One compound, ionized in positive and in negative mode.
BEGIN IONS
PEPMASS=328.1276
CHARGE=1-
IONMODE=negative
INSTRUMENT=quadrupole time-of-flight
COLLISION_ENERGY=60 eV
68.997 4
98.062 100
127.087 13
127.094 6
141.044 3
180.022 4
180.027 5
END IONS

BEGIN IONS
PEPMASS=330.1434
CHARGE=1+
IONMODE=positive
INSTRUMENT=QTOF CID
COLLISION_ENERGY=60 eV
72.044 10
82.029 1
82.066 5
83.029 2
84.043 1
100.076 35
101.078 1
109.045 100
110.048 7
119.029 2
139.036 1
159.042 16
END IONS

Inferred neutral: 329.1349 from 328.1276 as [M-H]-; 329.1361 from 330.1434 as [M+H]+
Question: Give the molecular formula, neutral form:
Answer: C15H18F3N3O2
Question: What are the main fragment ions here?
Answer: from the [M-H]- precursor, 141.044 C9H5N2-; 127.087 C6H11N2O-; 98.062 C5H8NO-; 68.997 CF3-
Question: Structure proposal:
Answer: CCNC(=O)C1CN(C(=O)NC(c2ccccc2)C(F)(F)F)C1
